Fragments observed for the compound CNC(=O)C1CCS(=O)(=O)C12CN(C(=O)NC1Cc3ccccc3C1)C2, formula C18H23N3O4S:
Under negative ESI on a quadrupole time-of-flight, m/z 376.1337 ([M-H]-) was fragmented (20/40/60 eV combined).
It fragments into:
m/z | rel. int. | Ion
63.962 | 5 | O2S-
64.969 | 5 | HO2S-
90.987 | 6 | C2H3O2S-
125.070 | 4 | C6H9N2O-
125.074 | 2 | 
128.017 | 8 | C5H6NOS-
136.075 | 3 | C8H10NO-
151.088 | 2 | C8H11N2O-
160.042 | 4 | 
217.066 | 100 | 
310.155 | 4 | C18H20N3O2-
376.132 | 21 | C18H22N3O4S-
Ion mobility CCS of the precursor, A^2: 189.7
